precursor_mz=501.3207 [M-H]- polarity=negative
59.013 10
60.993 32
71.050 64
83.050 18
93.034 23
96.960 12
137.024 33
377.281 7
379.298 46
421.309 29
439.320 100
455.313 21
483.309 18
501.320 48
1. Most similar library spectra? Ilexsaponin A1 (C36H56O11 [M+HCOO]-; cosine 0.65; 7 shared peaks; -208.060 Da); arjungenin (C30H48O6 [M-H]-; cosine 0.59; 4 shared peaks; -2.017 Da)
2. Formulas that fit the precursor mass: C17H44FN10O4P (+2.2 ppm), C24H50ClF2N2O2P (+2.6 ppm), C30H46O6 (-2.9 ppm), C26H50N2O3S2 (+3.4 ppm), C25H49F3O4S (-4.8 ppm); 51 CHNOPSFCl formulas within 5 ppm
3. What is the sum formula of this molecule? C30H46O6
4. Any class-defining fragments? 59.013 = acetate or sugar cross-ring ion
5. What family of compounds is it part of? Prenol lipids / Triterpenoids
6. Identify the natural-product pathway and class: Terpenoids > Triterpenoids
7. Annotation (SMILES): CC1CCC2(C(=O)O)CCC3(C)C(=CCC4C5(C)CCC(O)C(C)(C(=O)O)C5CCC43C)C2C1(C)O
8. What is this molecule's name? Ilexgenin A
9. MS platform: Orbitrap ID-X
10. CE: 60% (normalized)
